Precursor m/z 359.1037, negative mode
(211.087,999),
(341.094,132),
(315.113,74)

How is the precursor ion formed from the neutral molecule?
[M-H]-
Which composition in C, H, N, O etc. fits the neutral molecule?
C21H16N2O4
Report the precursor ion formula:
C21H15N2O4-
Exercise: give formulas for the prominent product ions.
341.094 C21H13N2O3-; 315.113 C20H15N2O2-; 211.087 C13H11N2O-
What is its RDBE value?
15
Structure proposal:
O=C(Nc1ccccc1)c1ccccc1NC(=O)c1ccccc1C(=O)O
Instrument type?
Orbitrap ID-X
CE:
NCE 15
